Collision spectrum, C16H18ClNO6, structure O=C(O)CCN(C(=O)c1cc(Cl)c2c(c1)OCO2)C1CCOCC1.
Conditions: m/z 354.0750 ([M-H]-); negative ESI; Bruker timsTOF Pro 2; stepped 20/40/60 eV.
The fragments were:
30-100%: 282.054,124.981
5-30%: 354.076,154.991
